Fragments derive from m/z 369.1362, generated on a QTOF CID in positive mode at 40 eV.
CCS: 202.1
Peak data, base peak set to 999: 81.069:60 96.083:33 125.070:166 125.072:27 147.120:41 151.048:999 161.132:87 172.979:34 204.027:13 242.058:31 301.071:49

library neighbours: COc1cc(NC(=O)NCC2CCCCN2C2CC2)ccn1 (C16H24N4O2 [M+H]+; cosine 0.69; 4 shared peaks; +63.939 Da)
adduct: [M+Na]+
candidate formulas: C17H22N4O2S (+1.8 ppm), C12H23ClN8S (+4.3 ppm), C9H18F4N8O2 (-5.5 ppm), C12H28FN2O4PS (-6.3 ppm), C10H22F3N6O2P (-7.0 ppm); 69 CHNOPSFCl formulas within 10 ppm
formula: C17H22N4O2S
smiles: CC(=O)NCCNC(=O)Nc1nc(C)c(Cc2cccc(C)c2)s1
